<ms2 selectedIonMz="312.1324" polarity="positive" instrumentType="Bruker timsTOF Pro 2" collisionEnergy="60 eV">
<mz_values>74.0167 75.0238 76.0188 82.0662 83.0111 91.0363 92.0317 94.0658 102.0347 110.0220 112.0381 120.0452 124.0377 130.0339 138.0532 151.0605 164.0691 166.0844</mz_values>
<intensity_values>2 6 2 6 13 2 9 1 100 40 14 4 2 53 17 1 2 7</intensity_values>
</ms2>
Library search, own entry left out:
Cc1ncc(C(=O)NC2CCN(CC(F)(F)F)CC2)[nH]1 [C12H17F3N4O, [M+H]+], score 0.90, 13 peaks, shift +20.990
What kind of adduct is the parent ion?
[M+H]+
Possible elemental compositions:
C10H22N3O6P (+1.6 ppm), C15H16F3N3O (+1.9 ppm), C14H18FN3O4 (-9.7 ppm); 36 CHNOPSFCl formulas within 10 ppm
Suggest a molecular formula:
C15H16F3N3O
Major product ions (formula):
138.0532 C5H7F3N+, 130.0339 C5H4F2N2+, 112.0381 C3H5F3N+, 110.0220 C3H3F3N+, 83.0111 C2H2F3+
Sum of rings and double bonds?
8
Molecular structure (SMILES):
N#Cc1ccc(C(=O)NC2CCN(CC(F)(F)F)CC2)cc1
